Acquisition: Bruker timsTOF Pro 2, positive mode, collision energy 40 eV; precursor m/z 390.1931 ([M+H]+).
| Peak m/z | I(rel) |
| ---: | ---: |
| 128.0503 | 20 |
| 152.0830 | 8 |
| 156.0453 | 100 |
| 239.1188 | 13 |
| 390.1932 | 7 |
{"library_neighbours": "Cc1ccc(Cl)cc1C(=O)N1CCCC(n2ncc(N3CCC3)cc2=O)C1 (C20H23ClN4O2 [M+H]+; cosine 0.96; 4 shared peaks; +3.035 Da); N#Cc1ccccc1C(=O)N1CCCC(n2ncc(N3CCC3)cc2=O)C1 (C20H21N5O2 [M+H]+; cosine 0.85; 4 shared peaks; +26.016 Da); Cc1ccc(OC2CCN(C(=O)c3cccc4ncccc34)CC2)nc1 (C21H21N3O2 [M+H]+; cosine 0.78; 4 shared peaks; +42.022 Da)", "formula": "C22H23N5O2", "fragments": "239.1188 C15H15N2O+; 156.0453 C10H6NO+; 152.0830 C7H10N3O+; 128.0503 C9H6N+", "smiles": "O=C(c1cncc2ccccc12)N1CCCC(n2ncc(N3CCC3)cc2=O)C1"}
